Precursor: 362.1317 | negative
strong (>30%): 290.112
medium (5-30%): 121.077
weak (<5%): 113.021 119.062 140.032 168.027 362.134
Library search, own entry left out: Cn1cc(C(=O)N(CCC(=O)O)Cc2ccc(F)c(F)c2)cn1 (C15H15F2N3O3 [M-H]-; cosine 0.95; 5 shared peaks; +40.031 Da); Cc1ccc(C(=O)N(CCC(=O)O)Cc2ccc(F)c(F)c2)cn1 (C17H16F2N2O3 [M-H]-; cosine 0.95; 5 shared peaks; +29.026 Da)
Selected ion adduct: [M-H]-
Possible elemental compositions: C18H19F2N3O3 (-1.3 ppm), C11H25NO12 (+3.6 ppm), C19H17F4N3 (+8.6 ppm), C14H25ClF3NO4 (-9.5 ppm); 87 CHNOPSFCl formulas within 10 ppm
Formula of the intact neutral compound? C18H19F2N3O3
Major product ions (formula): 290.112 C15H14F2N3O-, 140.032 C7H4F2N-, 121.077 C7H9N2-
Q: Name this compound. 3-{N-[(3,4-difluorophenyl)methyl]-1-(4,5,6,7-tetrahydro-1H-indazol-3-yl)formamido}propanoic acid
Can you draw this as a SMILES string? O=C(O)CCN(Cc1ccc(F)c(F)c1)C(=O)c1n[nH]c2c1CCCC2
Instrument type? Bruker timsTOF Pro 2
Which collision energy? stepped 20/40/60 eV
CCS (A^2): 187.9
